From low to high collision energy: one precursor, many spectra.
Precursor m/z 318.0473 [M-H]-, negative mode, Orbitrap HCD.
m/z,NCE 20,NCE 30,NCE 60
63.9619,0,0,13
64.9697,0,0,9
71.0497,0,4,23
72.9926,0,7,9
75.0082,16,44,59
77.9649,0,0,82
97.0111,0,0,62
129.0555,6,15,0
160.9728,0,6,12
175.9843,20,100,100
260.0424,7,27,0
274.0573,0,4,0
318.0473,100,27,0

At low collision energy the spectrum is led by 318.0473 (C12H16NO5S2-); at high energy, 175.9843 (C5H6NO2S2-) takes over.
1. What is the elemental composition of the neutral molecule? C12H17NO5S2
2. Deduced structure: C1CN(S(=O)(=O)c2sccc2C)CCC1OCC(=O)O
